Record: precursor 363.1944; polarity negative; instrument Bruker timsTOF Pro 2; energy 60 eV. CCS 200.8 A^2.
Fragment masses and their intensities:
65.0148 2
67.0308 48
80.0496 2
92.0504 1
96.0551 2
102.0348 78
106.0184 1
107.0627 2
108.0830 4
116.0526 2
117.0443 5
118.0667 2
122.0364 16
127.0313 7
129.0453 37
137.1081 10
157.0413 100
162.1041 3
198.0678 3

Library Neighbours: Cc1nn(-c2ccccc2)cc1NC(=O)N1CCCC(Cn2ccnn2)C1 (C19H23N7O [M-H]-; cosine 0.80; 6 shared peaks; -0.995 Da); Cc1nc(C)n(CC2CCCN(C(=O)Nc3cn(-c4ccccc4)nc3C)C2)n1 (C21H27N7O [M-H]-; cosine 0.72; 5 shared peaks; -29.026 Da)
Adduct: [M-H]-
Formula: C20H24N6O
Rdbe: 12
Smiles: Cc1nn(-c2ccccc2)cc1NC(=O)N1CCC(Cn2cccn2)CC1
Name: N-(3-methyl-1-phenyl-1H-pyrazol-4-yl)-4-[(1H-pyrazol-1-yl)methyl]piperidine-1-carboxamide
